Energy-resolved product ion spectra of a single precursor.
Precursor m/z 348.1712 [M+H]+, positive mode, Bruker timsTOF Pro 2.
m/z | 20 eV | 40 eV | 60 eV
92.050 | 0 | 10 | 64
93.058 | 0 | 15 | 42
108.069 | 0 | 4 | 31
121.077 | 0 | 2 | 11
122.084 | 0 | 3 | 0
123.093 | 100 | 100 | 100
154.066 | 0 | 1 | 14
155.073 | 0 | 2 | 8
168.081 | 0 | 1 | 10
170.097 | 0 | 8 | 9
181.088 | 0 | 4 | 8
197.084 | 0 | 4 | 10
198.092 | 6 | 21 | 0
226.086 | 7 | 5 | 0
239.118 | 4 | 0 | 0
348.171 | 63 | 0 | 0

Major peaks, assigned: 198.092 C13H12NO+; 154.066 C11H8N+; 123.093 C7H11N2+; 121.077 C7H9N2+; 108.069 C6H8N2+; 93.058 C6H7N+; 92.050 C6H6N+. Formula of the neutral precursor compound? C21H21N3O2. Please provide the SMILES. Cc1cccc(N(C)C(=O)Cc2cccc(OCc3cccnc3)c2)n1.
